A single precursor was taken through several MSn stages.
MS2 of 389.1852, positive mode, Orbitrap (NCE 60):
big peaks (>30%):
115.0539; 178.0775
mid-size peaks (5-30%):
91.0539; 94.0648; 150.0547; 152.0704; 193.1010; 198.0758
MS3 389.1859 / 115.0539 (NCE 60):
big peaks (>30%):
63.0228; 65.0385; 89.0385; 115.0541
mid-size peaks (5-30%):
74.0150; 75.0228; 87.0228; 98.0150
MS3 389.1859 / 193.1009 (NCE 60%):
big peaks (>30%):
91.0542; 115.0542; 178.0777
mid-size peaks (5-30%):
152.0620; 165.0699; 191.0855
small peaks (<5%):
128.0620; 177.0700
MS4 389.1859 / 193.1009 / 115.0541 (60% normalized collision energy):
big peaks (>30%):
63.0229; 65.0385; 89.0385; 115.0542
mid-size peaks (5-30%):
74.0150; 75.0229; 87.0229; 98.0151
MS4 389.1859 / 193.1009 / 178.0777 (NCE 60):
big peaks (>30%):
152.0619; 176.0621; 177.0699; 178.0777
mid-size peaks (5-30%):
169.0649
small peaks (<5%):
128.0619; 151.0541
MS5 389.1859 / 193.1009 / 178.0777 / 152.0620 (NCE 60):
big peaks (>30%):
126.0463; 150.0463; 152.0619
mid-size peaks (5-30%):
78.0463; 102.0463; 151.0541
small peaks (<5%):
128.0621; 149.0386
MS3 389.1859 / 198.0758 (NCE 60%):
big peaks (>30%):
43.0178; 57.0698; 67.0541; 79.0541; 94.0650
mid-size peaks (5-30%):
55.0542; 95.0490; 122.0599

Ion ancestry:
C24H25N2O3+, minus C15H18N2O3 gives C9H7+
C24H25N2O3+, minus C9H12N2O3 gives C15H13+, minus C6H6 gives C9H7+
C24H25N2O3+, minus C9H12N2O3 gives C15H13+, minus CH3 gives C14H10+, minus C2H2 gives C12H8+
Adduct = [M+H]+
Formula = C24H24N2O3
Smiles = O=C(c1coc(C2CCOCC2)n1)N1Cc2ccccc2C(c2ccccc2)C1
Name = 2-[2-(oxan-4-yl)-1,3-oxazole-4-carbonyl]-4-phenyl-1,2,3,4-tetrahydroisoquinoline
